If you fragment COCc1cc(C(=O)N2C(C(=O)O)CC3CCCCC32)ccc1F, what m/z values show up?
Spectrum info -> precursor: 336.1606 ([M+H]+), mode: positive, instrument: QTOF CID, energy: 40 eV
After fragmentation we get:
strong (>30%): 167.0508 [C9H8FO2+]
medium (5-30%): 107.0297 [C7H4F+] 109.0452 [C7H6F+] 124.1125 [C8H14N+] 137.0402 [C8H6FO+] 139.0557 [C8H8FO+]
CCS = 177.8
